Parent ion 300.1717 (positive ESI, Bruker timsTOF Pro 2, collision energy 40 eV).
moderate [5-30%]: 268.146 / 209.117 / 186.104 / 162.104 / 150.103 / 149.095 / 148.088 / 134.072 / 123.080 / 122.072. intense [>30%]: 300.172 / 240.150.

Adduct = [M+H]+
Candidate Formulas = C16H26ClNO2 (-2.6 ppm), C17H21N3O2 (+3.5 ppm), C14H25ClF3N (+5.6 ppm), C14H22F5N (-9.4 ppm); 22 CHNOPSFCl formulas within 10 ppm
Formula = C17H21N3O2
Fragments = 268.146 C16H18N3O+, 240.150 C15H18N3+, 209.117 C10H15N3O2+, 162.104 C9H12N3+, 150.103 C8H12N3+, 148.088 C8H10N3+, 134.072 C7H8N3+, 122.072 C6H8N3+
Neutral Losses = CH4O (methanol) to 268.146
Smiles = COC(=O)C1CCc2nnc(CCc3ccccc3)n2CC1
